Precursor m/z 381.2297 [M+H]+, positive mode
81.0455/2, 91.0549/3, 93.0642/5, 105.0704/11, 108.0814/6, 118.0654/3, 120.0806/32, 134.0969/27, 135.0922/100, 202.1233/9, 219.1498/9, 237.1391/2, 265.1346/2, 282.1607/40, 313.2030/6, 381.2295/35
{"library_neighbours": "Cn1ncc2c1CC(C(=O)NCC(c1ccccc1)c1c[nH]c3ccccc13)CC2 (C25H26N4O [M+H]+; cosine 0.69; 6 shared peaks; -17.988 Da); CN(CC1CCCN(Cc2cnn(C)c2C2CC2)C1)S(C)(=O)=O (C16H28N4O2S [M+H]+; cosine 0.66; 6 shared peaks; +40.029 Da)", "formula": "C22H28N4O2", "precursor_ion": "C22H29N4O2+", "smiles": "CC1CCc2n[nH]cc2C1C(=O)NCc1ccccc1CN(C)C(=O)C1CC1", "instrument": "Bruker timsTOF Pro 2", "collision_energy": "20/40/60 eV combined", "ccs": "194.8"}
